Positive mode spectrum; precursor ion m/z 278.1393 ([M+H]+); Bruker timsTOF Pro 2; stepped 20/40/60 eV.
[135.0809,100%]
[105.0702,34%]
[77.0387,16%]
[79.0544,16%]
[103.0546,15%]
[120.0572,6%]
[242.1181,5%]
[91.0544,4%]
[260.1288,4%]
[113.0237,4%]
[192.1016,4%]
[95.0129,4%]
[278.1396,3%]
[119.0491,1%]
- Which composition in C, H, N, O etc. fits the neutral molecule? C15H19NO4
- Annotate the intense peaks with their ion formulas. 242.1181 C15H16NO2+, 135.0809 C9H11O+, 120.0572 C8H8O+, 105.0702 C8H9+, 103.0546 C8H7+, 91.0544 C7H7+, 79.0544 C6H7+, 77.0387 C6H5+
- Motif-indicating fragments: 91.0544 = benzyl/tropylium; 77.0387 = phenyl
- Structural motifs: carboxylic acid, amide, methoxy, benzene ring
- Connectivity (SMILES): COc1ccccc1CCN(C)C(=O)C1(C(=O)O)CC1
